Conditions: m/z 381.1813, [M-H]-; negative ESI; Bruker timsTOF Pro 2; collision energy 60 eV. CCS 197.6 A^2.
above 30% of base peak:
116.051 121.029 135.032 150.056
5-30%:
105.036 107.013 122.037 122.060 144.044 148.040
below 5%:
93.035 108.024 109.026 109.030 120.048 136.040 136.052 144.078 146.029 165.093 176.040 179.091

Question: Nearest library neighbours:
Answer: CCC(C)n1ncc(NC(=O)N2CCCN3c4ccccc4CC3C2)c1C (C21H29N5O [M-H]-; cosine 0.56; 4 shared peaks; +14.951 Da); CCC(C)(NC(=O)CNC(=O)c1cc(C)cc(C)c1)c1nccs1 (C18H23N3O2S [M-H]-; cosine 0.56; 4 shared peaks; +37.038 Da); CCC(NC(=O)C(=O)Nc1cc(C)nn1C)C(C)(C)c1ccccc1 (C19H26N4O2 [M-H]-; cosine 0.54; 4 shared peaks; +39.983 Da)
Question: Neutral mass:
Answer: 382.1893
Question: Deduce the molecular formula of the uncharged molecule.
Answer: C22H26N2O4
Question: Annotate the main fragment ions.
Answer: 150.056 C8H8NO2-, 148.040 C8H6NO2-, 144.044 C9H6NO-, 122.060 C7H8NO-, 122.037 C7H6O2-, 121.029 C7H5O2-, 116.051 C8H6N-, 105.036 C7H5O-
Question: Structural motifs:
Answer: amide, methoxy, benzene ring
Question: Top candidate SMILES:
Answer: COc1cc(CNC(=O)C2Cc3ccccc3N2C(C)=O)ccc1OC(C)C
Question: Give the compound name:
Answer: (2S)-1-acetyl-N-{[3-methoxy-4-(propan-2-yloxy)phenyl]methyl}-2,3-dihydro-1H-indole-2-carboxamide
